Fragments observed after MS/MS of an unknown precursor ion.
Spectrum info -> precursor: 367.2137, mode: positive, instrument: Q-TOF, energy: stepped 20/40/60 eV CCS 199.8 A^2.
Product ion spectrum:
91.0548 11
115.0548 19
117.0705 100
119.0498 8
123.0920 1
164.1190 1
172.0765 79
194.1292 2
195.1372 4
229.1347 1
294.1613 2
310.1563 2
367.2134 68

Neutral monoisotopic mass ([M+H]+): 367.2137 - 1.0073 = 366.2064 Da
40 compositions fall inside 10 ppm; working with C21H26N4O2 (+2.3 ppm; RDBE 11).
So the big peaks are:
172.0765 C11H10NO+, loss of C10H17N3O
91.0548 C7H7+, loss of C14H20N4O2
Proposed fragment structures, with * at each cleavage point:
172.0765 *Cc1ncc(-c2ccc(C)cc2)o1
91.0548 *c1ccc(C)cc1
Assigned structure Cc1ccc(-c2cnc(Cn3nc(C)c(C4COCCN4C)c3C)o2)cc1; molecular formula C21H26N4O2.
